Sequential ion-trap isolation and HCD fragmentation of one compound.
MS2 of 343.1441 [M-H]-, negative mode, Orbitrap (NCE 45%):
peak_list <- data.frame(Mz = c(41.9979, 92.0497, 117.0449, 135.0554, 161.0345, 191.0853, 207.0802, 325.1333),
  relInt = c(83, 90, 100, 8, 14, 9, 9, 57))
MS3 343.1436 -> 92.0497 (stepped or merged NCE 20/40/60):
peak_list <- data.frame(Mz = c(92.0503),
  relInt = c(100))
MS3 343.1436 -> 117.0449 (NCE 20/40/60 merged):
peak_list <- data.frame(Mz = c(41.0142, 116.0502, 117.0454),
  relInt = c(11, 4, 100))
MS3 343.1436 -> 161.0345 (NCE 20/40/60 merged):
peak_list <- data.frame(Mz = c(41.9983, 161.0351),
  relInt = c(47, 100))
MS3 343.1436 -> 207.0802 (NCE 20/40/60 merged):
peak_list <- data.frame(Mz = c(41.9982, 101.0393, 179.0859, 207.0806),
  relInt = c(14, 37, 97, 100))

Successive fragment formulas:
C22H19N2O2- -(C16H13NO2)-> C6H6N-
C22H19N2O2- -(C15H14O2)-> C7H5N2-
C22H19N2O2- -(C14H14)-> C8H5N2O2-
C22H19N2O2- -(C7H8N2O)-> C15H11O-
Formula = C22H20N2O2
Smiles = NC(=O)c1ccccc1NC(=O)c1ccccc1CCc1ccccc1
